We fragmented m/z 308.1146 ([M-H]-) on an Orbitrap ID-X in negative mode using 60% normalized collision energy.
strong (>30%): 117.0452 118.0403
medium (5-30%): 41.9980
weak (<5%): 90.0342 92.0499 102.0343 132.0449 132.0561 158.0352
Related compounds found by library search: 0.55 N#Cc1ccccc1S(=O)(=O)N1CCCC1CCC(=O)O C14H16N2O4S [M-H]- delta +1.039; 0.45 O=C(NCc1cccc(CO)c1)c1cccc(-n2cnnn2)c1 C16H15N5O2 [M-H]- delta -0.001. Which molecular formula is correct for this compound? C16H15N5O2. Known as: 2-(2H-benzotriazol-2-yl)-N'-[(E)-(2-methoxyphenyl)methylidene]acetohydrazide. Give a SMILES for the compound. COc1ccccc1C=NNC(=O)Cn1nc2ccccc2n1.
